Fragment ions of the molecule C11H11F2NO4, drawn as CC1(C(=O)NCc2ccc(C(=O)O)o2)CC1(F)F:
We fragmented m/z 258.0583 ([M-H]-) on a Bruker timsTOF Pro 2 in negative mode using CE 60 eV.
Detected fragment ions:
Peak m/z   I
90.0348    37
94.0300    54
96.0452    32
108.0448   46
131.0373   100
158.0220   23
158.0274   28
159.0310   27
